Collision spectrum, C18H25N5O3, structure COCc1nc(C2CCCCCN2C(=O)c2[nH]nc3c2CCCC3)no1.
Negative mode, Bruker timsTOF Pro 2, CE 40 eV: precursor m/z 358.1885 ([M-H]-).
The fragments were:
88.0402:14.3
113.0358:100.0 C4H5N2O2-
121.0772:19.3 C7H9N2-
146.0724:2.0 C8H8N3-
164.0825:7.3 C8H10N3O-
259.1566:11.6
286.1677:4.5 C15H20N5O-
Collision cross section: 192.0
